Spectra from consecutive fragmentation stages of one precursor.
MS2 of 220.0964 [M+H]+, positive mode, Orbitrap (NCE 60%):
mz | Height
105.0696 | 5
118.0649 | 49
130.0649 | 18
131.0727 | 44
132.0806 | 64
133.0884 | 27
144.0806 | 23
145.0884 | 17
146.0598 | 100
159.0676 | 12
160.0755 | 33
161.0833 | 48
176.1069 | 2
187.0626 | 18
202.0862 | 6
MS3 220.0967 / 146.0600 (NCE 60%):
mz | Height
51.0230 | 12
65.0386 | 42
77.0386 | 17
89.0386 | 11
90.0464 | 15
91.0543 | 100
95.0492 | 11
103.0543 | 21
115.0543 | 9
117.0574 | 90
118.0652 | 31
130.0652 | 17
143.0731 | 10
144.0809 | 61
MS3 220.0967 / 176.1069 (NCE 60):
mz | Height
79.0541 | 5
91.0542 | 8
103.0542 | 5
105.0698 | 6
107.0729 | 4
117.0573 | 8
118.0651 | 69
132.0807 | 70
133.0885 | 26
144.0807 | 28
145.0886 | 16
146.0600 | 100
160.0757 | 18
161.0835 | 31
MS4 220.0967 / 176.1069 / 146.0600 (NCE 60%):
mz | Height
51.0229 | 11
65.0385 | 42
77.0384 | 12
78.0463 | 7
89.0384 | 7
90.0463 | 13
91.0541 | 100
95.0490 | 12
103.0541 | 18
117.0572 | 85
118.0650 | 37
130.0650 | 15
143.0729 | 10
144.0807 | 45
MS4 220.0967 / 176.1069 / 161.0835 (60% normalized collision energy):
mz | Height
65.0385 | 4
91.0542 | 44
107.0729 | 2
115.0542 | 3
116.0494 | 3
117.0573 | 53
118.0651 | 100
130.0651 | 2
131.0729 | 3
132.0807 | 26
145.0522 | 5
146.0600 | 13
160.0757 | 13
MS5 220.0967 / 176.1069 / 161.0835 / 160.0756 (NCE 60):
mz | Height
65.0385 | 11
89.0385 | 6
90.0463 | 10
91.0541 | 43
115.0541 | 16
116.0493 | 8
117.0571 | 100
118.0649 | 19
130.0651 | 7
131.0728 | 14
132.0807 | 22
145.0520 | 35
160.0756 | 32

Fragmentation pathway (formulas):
C12H14NO3+, minus C3H6O2 gives C9H8NO+
C12H14NO3+, minus CO2 gives C11H14NO+, minus C2H6 gives C9H8NO+
C12H14NO3+, minus CO2 gives C11H14NO+, minus CH3 gives C10H11NO+, minus H gives C10H10NO+
Formula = C12H13NO3
Smiles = COc1ccc2c(c1)c(C(=O)O)c(C)n2C
Name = 5-Methoxy-1,2-dimethyl-1H-indole-3-carboxylic acid
